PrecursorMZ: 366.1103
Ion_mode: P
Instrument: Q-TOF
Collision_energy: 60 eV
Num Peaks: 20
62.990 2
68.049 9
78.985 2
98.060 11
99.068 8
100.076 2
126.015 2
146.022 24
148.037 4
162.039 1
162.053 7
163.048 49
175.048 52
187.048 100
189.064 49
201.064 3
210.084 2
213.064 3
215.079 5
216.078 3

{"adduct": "[M+H]+", "formula": "C14H18F3N3O3S", "fragments": "189.064 C8H8F3N2+; 187.048 C8H6F3N2+; 175.048 C7H6F3N2+; 163.048 C6H6F3N2+; 146.022 C6H3F3N+; 99.068 C5H9NO+; 98.060 C5H8NO+; 68.049 C4H6N+", "rdbe": "6", "groups": "amide, sulfone, pyridine, piperazine, trifluoromethyl", "smiles": "CC(C(=O)N1CCN(c2ccc(C(F)(F)F)cn2)CC1)S(C)(=O)=O"}
